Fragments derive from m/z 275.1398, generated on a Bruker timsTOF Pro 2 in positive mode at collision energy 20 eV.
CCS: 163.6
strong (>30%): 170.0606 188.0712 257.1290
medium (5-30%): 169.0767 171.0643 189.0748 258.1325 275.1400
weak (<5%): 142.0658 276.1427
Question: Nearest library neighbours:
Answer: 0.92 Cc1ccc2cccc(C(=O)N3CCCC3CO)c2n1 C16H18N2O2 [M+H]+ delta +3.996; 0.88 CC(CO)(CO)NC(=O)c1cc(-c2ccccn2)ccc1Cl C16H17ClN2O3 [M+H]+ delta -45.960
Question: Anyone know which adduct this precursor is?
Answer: [M+H]+
Question: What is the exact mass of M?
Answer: 274.1317
Question: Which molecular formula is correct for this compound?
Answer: C15H18N2O3
Question: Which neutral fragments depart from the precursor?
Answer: H2O (water) to 257.1290
Question: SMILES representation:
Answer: Cc1ccc2cccc(C(=O)NC(C)(CO)CO)c2n1
